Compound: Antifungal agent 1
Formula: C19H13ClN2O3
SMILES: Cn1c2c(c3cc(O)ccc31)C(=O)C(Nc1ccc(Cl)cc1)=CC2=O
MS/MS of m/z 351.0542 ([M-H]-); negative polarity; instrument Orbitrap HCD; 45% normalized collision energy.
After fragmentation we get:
low abundance (up to 5%): 61.9879; 131.0370; 199.0269; 333.0414; 334.0508. less abundant (5 to 30%): 146.0604; 150.0110; 170.0605; 214.0503; 225.0297; 300.0525; 307.0254; 308.0347; 315.0779; 319.0257; 323.0575; 332.0349; 335.0211. abundant (over 30%): 336.0291; 351.0526.
